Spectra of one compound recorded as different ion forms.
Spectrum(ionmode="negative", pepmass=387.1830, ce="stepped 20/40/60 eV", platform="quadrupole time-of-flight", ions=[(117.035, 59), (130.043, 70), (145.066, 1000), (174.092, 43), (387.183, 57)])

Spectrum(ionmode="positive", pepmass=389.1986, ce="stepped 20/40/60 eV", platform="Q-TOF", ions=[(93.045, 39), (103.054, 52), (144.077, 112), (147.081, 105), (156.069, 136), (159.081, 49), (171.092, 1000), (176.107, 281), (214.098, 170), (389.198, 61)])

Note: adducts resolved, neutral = 388.1903 from 387.1830 as [M-H]-, 388.1913 from 389.1986 as [M+H]+.
Formula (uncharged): C23H24N4O2
Give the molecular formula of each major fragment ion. from the [M-H]- precursor, 174.092 C11H12NO-; 145.066 C10H9O-; 117.035 C8H5O-
Give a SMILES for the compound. CC(NC(=O)N1CC=C(c2ccc(O)cc2)CC1)c1ccccc1-n1cccn1
